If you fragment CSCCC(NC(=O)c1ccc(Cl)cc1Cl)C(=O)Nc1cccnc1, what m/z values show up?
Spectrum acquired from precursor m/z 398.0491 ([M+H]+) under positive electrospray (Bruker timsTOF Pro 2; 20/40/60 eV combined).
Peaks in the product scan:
| peak_mz | Int. |
| :-: | :-: |
| 95.061 | 60 |
| 144.961 | 14 |
| 172.956 | 100 |
| 227.998 | 14 |
| 276.002 | 17 |
| 398.050 | 17 |
CCS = 197.8
